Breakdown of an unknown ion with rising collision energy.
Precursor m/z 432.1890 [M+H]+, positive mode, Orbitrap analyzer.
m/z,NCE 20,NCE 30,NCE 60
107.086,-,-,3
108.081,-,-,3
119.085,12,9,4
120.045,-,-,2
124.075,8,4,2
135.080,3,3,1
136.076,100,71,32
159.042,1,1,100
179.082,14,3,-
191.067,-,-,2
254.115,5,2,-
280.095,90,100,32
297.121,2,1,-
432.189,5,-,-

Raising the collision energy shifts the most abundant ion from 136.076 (C8H10NO+) to 159.042 (C8H6F3+).
{"formula": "C23H24F3N3O2", "name": "DM-01", "smiles": "Cc1cc(C)c(CNC(=O)c2c(C)cn(Cc3ccc(C(F)(F)F)cc3)c2C)c(=O)[nH]1"}
